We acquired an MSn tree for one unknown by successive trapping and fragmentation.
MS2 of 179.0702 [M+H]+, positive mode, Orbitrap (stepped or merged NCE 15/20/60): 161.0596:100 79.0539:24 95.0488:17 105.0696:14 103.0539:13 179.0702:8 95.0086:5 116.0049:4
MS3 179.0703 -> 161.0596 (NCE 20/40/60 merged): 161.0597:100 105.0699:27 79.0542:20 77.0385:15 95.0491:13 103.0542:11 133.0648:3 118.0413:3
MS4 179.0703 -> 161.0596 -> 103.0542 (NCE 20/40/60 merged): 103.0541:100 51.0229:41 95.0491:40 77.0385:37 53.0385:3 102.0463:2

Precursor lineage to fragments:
C10H11O3+ -(H2O)-> C10H9O2+ -(C2H2O2)-> C8H7+
formula: C10H10O3
smiles: C1COc2c1cc(C)cc2C(=O)O
